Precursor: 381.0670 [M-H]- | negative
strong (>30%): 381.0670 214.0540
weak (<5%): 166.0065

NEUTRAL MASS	382.0754
FORMULA	C17H19ClN2O4S
PRECURSOR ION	C17H18ClN2O4S-
FRAGMENTS	214.0540 C9H12NO3S-; 166.0065 C8H5ClNO-
SMILES	Cc1ccc(Cl)cc1NC(=O)c1cc(S(=O)(=O)N2CCCC2)c(C)o1
INSTRUMENT	Orbitrap ID-X
COLLISION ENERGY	20% (normalized)
